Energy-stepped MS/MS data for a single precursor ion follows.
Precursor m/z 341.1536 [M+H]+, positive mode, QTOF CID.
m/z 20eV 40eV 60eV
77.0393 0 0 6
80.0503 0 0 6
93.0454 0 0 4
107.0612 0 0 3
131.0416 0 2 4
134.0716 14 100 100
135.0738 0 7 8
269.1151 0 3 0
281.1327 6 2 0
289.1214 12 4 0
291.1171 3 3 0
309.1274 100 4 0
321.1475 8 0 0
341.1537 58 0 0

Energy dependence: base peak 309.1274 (C13H15F2N6O+) at low CE -> 134.0716 (C7H8N3+) at high CE.
Neutral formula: C14H18F2N6O2. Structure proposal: COCc1nc2n(n1)CC(NC(=O)Cn1ccc(C(F)F)n1)CC2.
